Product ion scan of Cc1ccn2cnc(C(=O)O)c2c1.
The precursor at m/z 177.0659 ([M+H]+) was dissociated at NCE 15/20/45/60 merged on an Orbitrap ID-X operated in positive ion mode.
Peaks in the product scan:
77.038 13
79.054 6
86.003 3
95.049 24
104.049 30
105.045 5
131.060 12 C8H7N2+
149.071 9 C8H9N2O+
159.055 100 C9H7N2O+
177.066 33 C9H9N2O2+
